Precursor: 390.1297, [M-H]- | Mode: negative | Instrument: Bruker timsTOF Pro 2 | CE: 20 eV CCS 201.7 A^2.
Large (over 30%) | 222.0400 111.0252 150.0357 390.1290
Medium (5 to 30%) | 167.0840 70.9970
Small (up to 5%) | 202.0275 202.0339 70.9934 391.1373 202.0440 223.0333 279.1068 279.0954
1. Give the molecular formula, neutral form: C19H22FN3O3S
2. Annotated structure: Cc1nc(COc2ccc(F)cc2)sc1C(=O)NC1CCN(C(C)C)C1=O
